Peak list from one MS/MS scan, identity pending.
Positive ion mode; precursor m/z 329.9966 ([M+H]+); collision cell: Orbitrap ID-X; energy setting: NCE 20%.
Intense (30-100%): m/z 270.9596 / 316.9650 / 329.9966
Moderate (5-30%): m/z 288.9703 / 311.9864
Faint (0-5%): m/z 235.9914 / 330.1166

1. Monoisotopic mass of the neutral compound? 328.9889
2. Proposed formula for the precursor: C13H11Cl3N3O+
3. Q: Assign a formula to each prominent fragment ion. 311.9864 C13H9Cl3N3+, 270.9596 C11H6Cl3N2+
4. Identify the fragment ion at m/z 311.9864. C13H9Cl3N3+
5. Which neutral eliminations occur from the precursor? H2O (water) to 311.9864
6. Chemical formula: C13H10Cl3N3O
7. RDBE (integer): 9
8. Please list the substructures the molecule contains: amide; benzene ring; pyridine; aryl chloride
9. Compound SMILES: CNC(=O)c1ccc(-c2cc(Cl)cc(Cl)c2Cl)c(N)n1
